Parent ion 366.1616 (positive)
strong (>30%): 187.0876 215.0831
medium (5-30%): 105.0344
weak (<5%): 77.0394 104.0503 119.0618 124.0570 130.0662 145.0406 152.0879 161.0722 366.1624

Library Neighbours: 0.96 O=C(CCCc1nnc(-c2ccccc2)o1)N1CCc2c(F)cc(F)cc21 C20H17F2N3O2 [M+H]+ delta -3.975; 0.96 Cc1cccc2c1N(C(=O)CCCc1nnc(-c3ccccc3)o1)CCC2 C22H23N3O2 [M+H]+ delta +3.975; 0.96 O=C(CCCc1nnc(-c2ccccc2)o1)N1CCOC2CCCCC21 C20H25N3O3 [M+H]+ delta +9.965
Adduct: [M+H]+
Formula: C21H20FN3O2
Fragments: 215.0831 C12H11N2O2+
Smiles: O=C(CCCc1nnc(-c2ccccc2)o1)N1CCCc2cccc(F)c21
Instrument: Bruker timsTOF Pro 2
Collision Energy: stepped 20/40/60 eV
Ccs: 189.4
